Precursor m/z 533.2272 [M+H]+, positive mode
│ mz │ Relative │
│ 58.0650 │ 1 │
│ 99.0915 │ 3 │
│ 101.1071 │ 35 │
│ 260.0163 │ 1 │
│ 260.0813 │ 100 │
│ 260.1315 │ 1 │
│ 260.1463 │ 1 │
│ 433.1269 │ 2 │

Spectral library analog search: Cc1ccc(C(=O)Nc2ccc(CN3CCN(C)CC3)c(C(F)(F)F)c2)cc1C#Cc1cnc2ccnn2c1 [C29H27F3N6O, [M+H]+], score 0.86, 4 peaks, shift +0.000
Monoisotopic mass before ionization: 532.2198
Formula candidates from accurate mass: C29H27F3N6O (+0.1 ppm), C31H30F6O (-0.3 ppm), C17H37ClN8O7S (+0.9 ppm), C18H35ClF6N6OS (+2.5 ppm); 200 CHNOPSFCl formulas within 5 ppm
What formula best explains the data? C29H27F3N6O
Class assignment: Benzenoids > Benzene and substituted derivatives > Anilides
Connectivity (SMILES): Cc1ccc(C(=O)Nc2ccc(CN3CCN(C)CC3)c(C(F)(F)F)c2)cc1C#Cc1cnc2cccnn12
Can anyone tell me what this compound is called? Ponatinib
Instrument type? Orbitrap ID-X
CE: NCE 30%
